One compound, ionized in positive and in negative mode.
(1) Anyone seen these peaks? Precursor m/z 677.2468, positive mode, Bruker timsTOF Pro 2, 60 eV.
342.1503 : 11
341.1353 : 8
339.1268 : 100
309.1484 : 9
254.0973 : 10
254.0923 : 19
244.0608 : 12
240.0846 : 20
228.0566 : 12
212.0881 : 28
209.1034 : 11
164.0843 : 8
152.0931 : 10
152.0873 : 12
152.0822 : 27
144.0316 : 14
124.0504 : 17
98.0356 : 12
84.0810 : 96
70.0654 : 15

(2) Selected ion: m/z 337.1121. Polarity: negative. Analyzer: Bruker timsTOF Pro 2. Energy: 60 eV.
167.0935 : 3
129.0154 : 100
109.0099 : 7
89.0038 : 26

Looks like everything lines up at 338.1198 from 677.2468 as [2M+H]+; 338.1194 from 337.1121 as [M-H]- neutral.
Q: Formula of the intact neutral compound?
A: C15H16F2N4O3
Q: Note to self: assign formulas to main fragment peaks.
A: from the [M-H]- precursor, 129.0154 C6H3F2O-; 109.0099 C6H2FO-; 89.0038 C6HO-
Q: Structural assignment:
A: O=C(COc1cc(F)cc(F)c1)N1CCCCC1c1nc(=O)[nH][nH]1
